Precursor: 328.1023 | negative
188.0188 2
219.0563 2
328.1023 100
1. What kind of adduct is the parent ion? [M-H]-
2. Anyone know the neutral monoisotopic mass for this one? 329.1097
3. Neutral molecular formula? C15H20FNO4S
4. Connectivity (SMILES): O=C(CCC1CCCOC1)NS(=O)(=O)Cc1cccc(F)c1
5. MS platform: Orbitrap ID-X
6. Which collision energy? NCE 20
